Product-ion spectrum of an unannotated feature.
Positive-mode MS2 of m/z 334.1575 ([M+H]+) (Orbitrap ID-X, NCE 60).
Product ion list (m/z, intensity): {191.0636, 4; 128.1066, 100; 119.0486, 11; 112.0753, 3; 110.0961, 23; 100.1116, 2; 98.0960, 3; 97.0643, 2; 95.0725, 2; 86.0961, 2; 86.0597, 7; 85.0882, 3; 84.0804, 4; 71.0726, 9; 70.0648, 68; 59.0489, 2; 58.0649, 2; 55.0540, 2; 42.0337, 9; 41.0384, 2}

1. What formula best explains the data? C17H23N3O2S
2. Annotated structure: CC1CN(CC(=O)Nc2sc3c(c2C#N)CCCC3)CC(C)O1
